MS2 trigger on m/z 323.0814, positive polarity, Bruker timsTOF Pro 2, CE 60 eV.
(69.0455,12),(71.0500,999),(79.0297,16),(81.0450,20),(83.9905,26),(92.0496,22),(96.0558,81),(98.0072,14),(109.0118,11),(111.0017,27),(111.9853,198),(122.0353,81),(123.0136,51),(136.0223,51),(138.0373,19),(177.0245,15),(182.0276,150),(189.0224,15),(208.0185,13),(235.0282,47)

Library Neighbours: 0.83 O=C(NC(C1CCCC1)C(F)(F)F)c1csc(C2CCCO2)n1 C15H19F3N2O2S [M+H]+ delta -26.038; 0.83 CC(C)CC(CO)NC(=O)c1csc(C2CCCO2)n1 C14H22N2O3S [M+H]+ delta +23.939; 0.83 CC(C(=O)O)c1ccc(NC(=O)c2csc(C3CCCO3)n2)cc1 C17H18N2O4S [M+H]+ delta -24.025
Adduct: [M+H]+
Formula: C13H14N4O4S
Fragments: 235.0282 C9H7N4O2S+, 182.0276 C8H8NO2S+, 136.0223 C7H6NS+, 122.0353 C5H4N3O+, 111.9853 C4H2NOS+, 96.0558 C4H6N3+, 71.0500 C4H7O+
Rdbe: 9
Smiles: O=C(O)Cn1ccc(NC(=O)c2csc(C3CCCO3)n2)n1
